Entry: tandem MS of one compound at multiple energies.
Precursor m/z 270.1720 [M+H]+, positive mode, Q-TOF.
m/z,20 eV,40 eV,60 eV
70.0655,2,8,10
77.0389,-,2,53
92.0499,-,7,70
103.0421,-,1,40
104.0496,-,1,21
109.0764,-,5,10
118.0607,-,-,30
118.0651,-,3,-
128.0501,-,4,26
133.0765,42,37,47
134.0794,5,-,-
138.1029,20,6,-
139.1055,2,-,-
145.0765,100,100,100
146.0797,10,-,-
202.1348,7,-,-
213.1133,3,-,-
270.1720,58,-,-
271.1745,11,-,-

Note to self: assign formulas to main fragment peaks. 145.0765 C9H9N2+, 138.1029 C7H12N3+, 133.0765 C8H9N2+, 128.0501 C9H6N+, 109.0764 C6H9N2+, 92.0499 C6H6N+, 77.0389 C6H5+
What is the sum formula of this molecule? C15H19N5
Proposed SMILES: C(C(C)NCc1nc2ccccc2n1C)n1cccn1
